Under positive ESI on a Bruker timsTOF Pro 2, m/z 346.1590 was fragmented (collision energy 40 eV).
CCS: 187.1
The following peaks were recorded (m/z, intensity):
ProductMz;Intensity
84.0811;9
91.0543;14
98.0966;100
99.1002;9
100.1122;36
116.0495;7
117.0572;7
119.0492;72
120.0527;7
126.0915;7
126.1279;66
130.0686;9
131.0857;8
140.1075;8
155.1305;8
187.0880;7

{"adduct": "[M+NH4]+", "precursor_ion": "C15H25FN3O3S+", "fragments": "126.1279 C8H16N+, 119.0492 C8H7O+, 100.1122 C6H14N+, 98.0966 C6H12N+, 91.0543 C7H7+", "formula": "C15H21FN2O3S", "rdbe": "6", "smiles": "CC(C)CCN(C(=O)c1cc(S(N)(=O)=O)ccc1F)C1CC1"}
